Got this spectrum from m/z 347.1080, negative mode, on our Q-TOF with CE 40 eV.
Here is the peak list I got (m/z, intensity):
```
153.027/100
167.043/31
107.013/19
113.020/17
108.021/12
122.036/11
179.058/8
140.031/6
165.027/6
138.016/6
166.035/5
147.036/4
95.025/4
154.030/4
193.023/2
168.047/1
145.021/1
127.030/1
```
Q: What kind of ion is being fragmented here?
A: [M-H]-
Q: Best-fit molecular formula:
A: C15H14F2N6O2
Q: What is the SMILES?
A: CNC(=O)Cn1cc(NC(=O)Cn2cnc3cc(F)c(F)cc32)cn1
